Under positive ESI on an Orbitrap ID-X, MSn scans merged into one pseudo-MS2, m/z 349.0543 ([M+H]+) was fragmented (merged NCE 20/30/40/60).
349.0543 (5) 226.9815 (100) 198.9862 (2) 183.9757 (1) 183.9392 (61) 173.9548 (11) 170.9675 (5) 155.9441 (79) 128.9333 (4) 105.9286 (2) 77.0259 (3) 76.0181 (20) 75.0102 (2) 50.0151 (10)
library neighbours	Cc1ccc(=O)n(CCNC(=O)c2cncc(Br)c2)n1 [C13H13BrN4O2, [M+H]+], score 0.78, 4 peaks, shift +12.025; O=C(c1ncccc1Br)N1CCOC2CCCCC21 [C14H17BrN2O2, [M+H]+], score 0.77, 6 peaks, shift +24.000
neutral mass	348.0473
formula	C16H17BrN2O2
precursor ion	C16H18BrN2O2+
smiles	O=C(NCCOc1ccc(C)c(C)c1)c1cncc(Br)c1
